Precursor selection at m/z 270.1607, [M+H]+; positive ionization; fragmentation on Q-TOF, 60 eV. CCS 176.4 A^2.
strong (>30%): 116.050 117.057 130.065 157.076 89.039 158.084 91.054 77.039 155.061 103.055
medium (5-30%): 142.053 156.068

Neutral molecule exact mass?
269.1528
Best-matching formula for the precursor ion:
C16H20N3O+
Fragment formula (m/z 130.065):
C9H8N+
Neutral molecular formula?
C16H19N3O
Double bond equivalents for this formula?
9
Structure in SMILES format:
Cc1ccn(-c2ccc(C(=O)NC3CC(C)C3)cc2)n1
